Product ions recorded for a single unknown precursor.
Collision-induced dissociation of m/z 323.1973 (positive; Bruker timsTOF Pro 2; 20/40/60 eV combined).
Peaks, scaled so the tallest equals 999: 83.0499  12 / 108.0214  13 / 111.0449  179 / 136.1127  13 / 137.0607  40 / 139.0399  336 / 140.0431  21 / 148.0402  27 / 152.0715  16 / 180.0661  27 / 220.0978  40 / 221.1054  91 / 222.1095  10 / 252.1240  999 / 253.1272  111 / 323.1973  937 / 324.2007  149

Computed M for [M+H]+: 323.1973 - 1.0073 = 322.1900
Tolerance 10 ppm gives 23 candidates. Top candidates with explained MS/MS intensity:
C17H26N2O4 +2.4 ppm, 86%
C15H28F2N2OS +3.0 ppm, 73%
C12H27ClN6O2 +5.0 ppm, 68%
Second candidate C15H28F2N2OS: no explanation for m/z 111.0449. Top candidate C17H26N2O4: C6H7O2+.
The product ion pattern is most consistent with C17H26N2O4 (mass error +2.4 ppm, RDBE 6).
Subformula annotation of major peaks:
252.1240 C13H18NO4+, loss of pyrrolidine (C4H9N)
220.0978 C12H14NO3+, loss of C5H13NO
139.0399 C7H7O3+, loss of C10H20N2O
111.0449 C6H7O2+, loss of C11H20N2O2
Putative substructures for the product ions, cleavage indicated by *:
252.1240 *CC1CC(OC)CN1C(=O)c1ccc(COC)o1
139.0399 *C(=O)c1ccc(COC)o1
111.0449 *c1ccc(COC)o1
Solution: (2S,4S)-4-methoxy-1-[5-(methoxymethyl)furan-2-carbonyl]-2-[(pyrrolidin-1-yl)methyl]pyrrolidine (C17H26N2O4), SMILES COCc1ccc(C(=O)N2CC(OC)CC2CN2CCCC2)o1.
